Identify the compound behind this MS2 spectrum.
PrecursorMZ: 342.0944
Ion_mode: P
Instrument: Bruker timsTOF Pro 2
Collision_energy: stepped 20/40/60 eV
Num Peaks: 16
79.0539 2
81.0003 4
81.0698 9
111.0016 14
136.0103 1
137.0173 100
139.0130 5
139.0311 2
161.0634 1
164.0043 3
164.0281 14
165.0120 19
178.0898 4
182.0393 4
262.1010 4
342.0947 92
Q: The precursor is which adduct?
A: [M+H]+
Q: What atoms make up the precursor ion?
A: C14H20N3O3S2+
Q: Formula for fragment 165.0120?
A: C7H5N2OS+
Q: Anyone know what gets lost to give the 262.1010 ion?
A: CH4O2S
Q: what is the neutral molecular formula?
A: C14H19N3O3S2
Q: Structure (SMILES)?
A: CS(=O)(=O)C1CCCC(NC(=O)Cc2cn3ccsc3n2)C1
Q: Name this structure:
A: 2-{imidazo[2,1-b][1,3]thiazol-6-yl}-N-(3-methanesulfonylcyclohexyl)acetamide
